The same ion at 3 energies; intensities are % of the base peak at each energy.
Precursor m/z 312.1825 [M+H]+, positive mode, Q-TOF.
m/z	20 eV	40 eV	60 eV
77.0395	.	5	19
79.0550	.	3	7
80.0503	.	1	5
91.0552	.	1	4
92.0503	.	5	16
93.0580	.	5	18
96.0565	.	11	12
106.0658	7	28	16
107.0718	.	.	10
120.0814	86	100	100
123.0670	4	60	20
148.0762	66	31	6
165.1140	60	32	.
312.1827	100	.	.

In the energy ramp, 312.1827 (C17H22N5O+) starts as the base peak and 120.0814 (C8H10N+) ends as it.
{"fragments": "165.1140 C8H13N4+, 123.0670 C5H7N4+, 120.0814 C8H10N+, 107.0718 C7H9N+, 106.0658 C7H8N+, 93.0580 C6H7N+, 92.0503 C6H6N+, 77.0395 C6H5+", "formula": "C17H21N5O", "smiles": "Cc1cncc(CCc2nc(-c3cn(C)nc3C(C)C)no2)c1"}
